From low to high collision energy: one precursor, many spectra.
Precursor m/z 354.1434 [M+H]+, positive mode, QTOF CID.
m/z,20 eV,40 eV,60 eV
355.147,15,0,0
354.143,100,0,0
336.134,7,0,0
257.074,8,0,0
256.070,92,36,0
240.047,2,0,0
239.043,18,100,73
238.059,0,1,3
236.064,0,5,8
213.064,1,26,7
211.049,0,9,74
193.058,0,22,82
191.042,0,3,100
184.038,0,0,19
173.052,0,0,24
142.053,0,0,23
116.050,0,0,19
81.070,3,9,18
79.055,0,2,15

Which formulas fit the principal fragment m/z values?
256.070 C11H9F3N3O+, 239.043 C11H6F3N2O+, 213.064 C10H8F3N2+, 116.050 C8H6N+, 81.070 C6H9+, 79.055 C6H7+
What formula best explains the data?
C17H18F3N3O2
What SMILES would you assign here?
O=C(NC1CCC(O)CC1)c1ccc(-n2ccc(C(F)(F)F)n2)cc1
